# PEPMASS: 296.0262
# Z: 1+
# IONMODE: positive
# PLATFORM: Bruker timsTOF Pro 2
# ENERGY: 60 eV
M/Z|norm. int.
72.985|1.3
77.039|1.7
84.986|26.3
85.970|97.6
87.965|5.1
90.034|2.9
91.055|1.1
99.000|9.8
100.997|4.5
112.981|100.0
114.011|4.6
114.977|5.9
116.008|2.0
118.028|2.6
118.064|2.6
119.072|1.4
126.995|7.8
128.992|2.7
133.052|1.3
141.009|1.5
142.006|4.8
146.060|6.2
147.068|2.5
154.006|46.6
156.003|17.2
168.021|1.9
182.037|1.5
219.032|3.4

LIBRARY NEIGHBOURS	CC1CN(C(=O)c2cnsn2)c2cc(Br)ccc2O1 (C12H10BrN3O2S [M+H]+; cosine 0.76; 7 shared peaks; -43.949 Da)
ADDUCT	[M+H]+
CANDIDATE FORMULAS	C12H10ClN3O2S (+2.4 ppm), C9H14Cl2F3NS (+4.5 ppm), C7H10FN5O3S2 (-6.7 ppm), C5H13Cl2FN5O2P (+7.2 ppm), C8H14N3O3PS2 (-8.5 ppm); 61 CHNOPSFCl formulas within 10 ppm
FORMULA	C12H10ClN3O2S
FRAGMENTS	154.006 C7H5ClNO+, 112.981 C3HN2OS+, 84.986 C2HN2S+
GROUPS	amide; benzene ring; aryl chloride
NAME	8-chloro-2-methyl-4-(1,2,5-thiadiazole-3-carbonyl)-3,4-dihydro-2H-1,4-benzoxazine
SMILES	CC1CN(C(=O)c2cnsn2)c2cccc(Cl)c2O1
